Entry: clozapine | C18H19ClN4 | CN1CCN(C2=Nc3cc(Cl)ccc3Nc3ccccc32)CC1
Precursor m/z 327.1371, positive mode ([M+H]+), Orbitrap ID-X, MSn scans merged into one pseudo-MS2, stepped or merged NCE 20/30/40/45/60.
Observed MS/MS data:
# large
192.0683 [C13H8N2+] 270.0795 [C15H13ClN3+] 327.1372 [C18H20ClN4+]
# medium
164.0495 [C12H6N+] 227.0373 [C13H8ClN2+] 84.0806 [C5H10N+] 191.0605 [C13H7N2+] 165.0574 [C12H7N+] 296.0952 [C17H15ClN3+] 137.0386
# small
138.0464 226.0296 [C13H7ClN2+] 253.0528 [C15H10ClN2+] 228.0452 [C13H9ClN2+] 42.0338 [C2H4N+] 218.0841 [C15H10N2+] 58.0650 [C3H8N+] 138.0339 [C10H4N+] 234.1029 [C15H12N3+] 254.0482 [C14H9ClN3+]
